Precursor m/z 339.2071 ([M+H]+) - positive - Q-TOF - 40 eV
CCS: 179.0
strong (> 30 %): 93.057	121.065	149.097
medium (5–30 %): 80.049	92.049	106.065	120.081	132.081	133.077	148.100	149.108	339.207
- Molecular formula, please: C21H26N2O2
- Notes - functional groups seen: amide, methoxy, benzene ring, pyridine
- Translate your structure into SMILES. CCC(CC(=O)N(Cc1ccncc1)C1CC1)c1ccc(OC)cc1
